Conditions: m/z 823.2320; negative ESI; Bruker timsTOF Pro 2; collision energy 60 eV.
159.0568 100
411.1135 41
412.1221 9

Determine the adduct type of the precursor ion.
[2M-H]-
Proposed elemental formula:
C20H20N4O4S
Note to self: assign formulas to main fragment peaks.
411.1135 C20H19N4O4S-, 159.0568 C9H7N2O-
Identify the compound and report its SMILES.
O=C(Cc1n[nH]c(=O)c2ccccc12)Nc1ccc(S(=O)(=O)N2CCCC2)cc1
